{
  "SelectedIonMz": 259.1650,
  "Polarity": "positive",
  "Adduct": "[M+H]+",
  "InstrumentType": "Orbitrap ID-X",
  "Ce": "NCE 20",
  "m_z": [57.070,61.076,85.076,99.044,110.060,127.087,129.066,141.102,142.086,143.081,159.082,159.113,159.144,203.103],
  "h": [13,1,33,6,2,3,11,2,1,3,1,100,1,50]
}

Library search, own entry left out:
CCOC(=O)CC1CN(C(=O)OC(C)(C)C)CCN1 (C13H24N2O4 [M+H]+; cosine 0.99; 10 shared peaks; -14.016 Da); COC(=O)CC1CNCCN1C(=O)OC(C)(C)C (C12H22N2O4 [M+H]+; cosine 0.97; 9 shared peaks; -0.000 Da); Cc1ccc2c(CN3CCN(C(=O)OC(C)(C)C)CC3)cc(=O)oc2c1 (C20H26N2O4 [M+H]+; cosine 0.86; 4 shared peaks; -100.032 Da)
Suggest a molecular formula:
C12H22N2O4
Main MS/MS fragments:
203.103 C8H15N2O4+, 159.113 C7H15N2O2+, 85.076 C4H9N2+
Tentative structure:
COC(=O)CC1CN(C(=O)OC(C)(C)C)CCN1
